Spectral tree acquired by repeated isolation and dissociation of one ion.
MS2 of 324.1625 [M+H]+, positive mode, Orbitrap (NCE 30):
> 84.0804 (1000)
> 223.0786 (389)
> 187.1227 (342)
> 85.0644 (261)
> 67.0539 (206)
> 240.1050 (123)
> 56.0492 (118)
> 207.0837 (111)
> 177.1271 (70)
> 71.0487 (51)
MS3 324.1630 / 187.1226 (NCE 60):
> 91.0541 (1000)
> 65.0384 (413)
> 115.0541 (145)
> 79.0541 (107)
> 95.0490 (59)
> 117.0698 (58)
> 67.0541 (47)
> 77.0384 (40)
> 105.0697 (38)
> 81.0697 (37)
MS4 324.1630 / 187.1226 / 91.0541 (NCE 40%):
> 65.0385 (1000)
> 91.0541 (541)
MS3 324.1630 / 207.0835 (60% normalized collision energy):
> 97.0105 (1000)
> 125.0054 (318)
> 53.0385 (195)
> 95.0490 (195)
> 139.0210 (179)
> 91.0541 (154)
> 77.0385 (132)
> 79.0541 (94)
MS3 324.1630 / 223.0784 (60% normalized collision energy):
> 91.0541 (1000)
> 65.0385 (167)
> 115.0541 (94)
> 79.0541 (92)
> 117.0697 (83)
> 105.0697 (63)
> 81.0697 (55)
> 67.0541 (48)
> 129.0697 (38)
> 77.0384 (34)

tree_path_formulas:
C17H26NO3S+, minus C5H11NO2 gives C12H15OS+
C17H26NO3S+, minus C5H11NO gives C12H15O2S+
{"formula": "C17H25NO3S", "smiles": "O=S(=O)(NCC1CCCO1)c1ccc(C2CCCCC2)cc1"}
